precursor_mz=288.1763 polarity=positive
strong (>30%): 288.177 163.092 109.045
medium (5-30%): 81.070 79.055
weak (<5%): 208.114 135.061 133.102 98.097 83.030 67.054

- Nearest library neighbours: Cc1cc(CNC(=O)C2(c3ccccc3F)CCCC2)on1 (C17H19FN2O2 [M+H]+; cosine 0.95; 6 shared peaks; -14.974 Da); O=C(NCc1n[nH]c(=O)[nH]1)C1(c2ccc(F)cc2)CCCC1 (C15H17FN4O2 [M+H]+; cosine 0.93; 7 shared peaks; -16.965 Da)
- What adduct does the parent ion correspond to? [M+H-H2O]+
- Which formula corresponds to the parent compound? C18H24FNO2
- Precursor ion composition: C18H23FNO+
- Major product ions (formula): 163.092 C11H12F+; 109.045 C7H6F+; 98.097 C6H12N+; 81.070 C6H9+; 79.055 C6H7+; 67.054 C5H7+
- Any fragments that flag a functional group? 109.045 = fluorobenzyl
- Predicted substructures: amide, alcohol, benzene ring, aryl fluoride
- Structural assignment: O=C(NCC1CCCC1O)C1(c2cccc(F)c2)CCCC1
- MS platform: Bruker timsTOF Pro 2
- Which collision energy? stepped 20/40/60 eV
- Collision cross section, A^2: 167.6
